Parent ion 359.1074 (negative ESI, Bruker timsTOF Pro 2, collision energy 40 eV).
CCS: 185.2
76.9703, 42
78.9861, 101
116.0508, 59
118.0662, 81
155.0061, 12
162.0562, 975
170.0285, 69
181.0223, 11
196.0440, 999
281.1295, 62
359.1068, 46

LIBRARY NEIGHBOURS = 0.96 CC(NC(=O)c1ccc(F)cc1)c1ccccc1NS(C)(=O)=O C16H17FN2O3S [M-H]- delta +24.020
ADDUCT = [M-H]-
NEUTRAL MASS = 360.1144
FORMULA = C18H20N2O4S
FRAGMENTS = 196.0440 C9H10NO2S-; 170.0285 C7H8NO2S-; 162.0562 C9H8NO2-; 118.0662 C8H8N-; 78.9861 CH3O2S-
SMILES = CC(NC(=O)c1ccc2c(c1)COC2)c1ccccc1NS(C)(=O)=O
NAME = N-[1-(2-methanesulfonamidophenyl)ethyl]-1,3-dihydro-2-benzofuran-5-carboxamide
